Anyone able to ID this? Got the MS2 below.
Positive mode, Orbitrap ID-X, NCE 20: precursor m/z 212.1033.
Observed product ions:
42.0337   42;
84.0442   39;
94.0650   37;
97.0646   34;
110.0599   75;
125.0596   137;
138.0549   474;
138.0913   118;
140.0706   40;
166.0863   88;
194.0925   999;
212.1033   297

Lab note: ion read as [M+H]+, so M = 212.1033 - 1.0073 = 211.0960 Da.
Exam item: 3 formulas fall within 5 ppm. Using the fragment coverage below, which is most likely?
C9H13N3O3 +1.6 ppm, 100%
C7H15F2N3S +2.6 ppm, 2%
C6H14FN3O4 -3.8 ppm, 9%
The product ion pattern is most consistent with C9H13N3O3 (mass error +1.6 ppm, RDBE 5).
The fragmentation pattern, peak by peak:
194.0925 C9H12N3O2+, loss of water (H2O)
97.0646 C6H9O+, loss of C3H5N3O2
Fragments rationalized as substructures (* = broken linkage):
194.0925 *C(=O)C1CCCOC1c1cn(C)nn1
Answer: C9H13N3O3, Cn1cc(C2OCCCC2C(=O)O)nn1
